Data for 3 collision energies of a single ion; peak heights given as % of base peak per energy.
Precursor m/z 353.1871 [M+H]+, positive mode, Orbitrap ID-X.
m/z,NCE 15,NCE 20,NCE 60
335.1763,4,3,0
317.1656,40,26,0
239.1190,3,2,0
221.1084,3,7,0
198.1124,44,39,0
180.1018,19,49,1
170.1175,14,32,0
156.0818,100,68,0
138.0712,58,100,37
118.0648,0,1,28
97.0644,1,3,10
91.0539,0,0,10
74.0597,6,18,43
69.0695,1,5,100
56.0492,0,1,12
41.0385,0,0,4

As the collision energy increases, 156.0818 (C8H11FNO+) gives way to 69.0695 (C5H9+) as the dominant ion.
Chemical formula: C18H25FN2O4. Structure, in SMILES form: CC(O)C(NC(=O)C1CCCC1)C(=O)NCC(O)c1ccccc1F.
